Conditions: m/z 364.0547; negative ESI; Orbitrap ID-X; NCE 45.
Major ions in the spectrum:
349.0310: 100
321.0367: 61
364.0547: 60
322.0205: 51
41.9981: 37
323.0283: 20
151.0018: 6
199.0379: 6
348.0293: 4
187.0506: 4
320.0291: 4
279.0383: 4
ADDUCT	[M-H]-
FORMULA	C19H12FN3O2S
GROUPS	benzene ring, thiophene, aryl fluoride
SMILES	CC1=NN=C(c2cc3c(F)cccc3s2)c2cc3oc(=O)[nH]c3cc2C1
NAME	Afizagabar
